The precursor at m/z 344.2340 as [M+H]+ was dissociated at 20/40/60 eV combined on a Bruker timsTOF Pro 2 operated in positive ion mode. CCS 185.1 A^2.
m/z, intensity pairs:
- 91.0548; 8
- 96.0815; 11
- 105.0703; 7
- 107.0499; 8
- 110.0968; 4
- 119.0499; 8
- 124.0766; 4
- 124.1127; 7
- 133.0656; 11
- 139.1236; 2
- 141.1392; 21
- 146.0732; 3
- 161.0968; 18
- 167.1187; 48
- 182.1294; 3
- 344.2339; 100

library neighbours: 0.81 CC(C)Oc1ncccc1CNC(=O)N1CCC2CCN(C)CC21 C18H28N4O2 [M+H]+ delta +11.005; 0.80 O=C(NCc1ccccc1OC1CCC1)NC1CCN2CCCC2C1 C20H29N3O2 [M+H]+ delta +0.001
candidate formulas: C20H29N3O2 (+2.2 ppm), C10H27F2N9O2 (+3.3 ppm), C17H33ClF3N (+4.0 ppm), C14H31F2N3O4 (-4.5 ppm); 21 CHNOPSFCl formulas within 10 ppm
formula: C20H29N3O2
diagnostic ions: 91.0548 = benzyl/tropylium
smiles: CN1CCC2CCN(C(=O)NCc3ccccc3OC3CCC3)C2C1
